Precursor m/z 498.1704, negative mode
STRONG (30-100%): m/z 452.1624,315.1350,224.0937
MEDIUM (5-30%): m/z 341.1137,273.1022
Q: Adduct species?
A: [M+HCOO]-
Q: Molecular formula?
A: C25H20FN7O
Q: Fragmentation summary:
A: 452.1624 C25H19FN7O-, 315.1350 C18H15N6-, 224.0937 C12H10N5-
Q: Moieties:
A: aniline nitrogen, urea, benzene ring, pyrazole, pyrimidine, aryl fluoride
Q: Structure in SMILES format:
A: c1ccc(Nc2ncnc3cc(-c4cnn(C)c4)ccc23)cc1NC(=O)Nc1cccc(F)c1
Q: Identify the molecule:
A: SP-96
Q: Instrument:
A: Orbitrap ID-X
Q: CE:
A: NCE 15/20/60 merged
